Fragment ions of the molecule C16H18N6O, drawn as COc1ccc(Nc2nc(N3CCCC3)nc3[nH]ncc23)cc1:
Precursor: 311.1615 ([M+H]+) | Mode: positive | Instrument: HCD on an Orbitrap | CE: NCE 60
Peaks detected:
Masse 311.161 Int. 881
Masse 309.146 Int. 260
Masse 296.138 Int. 1000
Masse 269.114 Int. 428
Masse 268.142 Int. 444
Masse 240.087 Int. 886
Masse 215.092 Int. 384
Masse 189.100 Int. 281
